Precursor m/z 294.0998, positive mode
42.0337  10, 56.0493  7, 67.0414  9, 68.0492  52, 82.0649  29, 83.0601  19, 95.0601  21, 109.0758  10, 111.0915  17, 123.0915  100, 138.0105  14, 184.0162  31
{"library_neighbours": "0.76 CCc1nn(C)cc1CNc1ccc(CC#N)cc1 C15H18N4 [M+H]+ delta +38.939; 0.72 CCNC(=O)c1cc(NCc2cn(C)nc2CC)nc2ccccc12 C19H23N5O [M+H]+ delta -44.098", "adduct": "[M+H]+", "formula": "C14H16ClN3O2", "smiles": "CCc1nn(C)cc1CNc1ccc(Cl)c(C(=O)O)c1", "instrument": "Orbitrap ID-X", "collision_energy": "60% (normalized)"}
